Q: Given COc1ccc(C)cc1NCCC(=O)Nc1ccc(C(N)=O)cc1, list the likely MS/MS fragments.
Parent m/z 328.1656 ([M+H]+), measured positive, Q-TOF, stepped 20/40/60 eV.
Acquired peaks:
+++ (> 30 %) | 150.0922, 135.0682, 134.0607
++ (5–30 %) | 328.1662, 107.0726
+ (≤ 5 %) | 179.0822, 137.0722, 106.0659, 91.0548
Ion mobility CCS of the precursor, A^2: 188.9
